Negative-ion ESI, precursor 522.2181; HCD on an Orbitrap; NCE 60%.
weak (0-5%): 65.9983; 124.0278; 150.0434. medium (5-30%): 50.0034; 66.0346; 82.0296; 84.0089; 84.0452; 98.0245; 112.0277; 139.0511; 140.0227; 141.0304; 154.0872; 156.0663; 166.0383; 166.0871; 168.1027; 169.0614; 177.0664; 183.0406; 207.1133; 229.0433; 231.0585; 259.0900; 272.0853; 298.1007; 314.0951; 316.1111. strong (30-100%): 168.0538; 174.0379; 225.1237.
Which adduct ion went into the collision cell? [M-H]-. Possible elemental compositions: C27H33N5O4S (+0.1 ppm), C30H30ClN7 (+0.5 ppm), C19H40ClF2N5O3S2 (+4.7 ppm); 152 CHNOPSFCl formulas within 5 ppm. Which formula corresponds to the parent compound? C27H33N5O4S. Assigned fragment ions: 259.0900 C14H15N2OS-; 225.1237 C11H17N2O3-; 174.0379 C10H8NS-; 139.0511 C6H7N2O2-; 98.0245 C4H4NO2-. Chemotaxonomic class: Organic acids and derivatives > Carboxylic acids and derivatives > Amino acids, peptides, and analogues. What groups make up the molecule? amide; alcohol; nitrile; benzene ring; pyrrolidine; thiazole. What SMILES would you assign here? Cc1ncsc1-c1ccc(CNC(=O)C2CC(O)CN2C(=O)C(NC(=O)C2(C#N)CC2)C(C)(C)C)cc1.
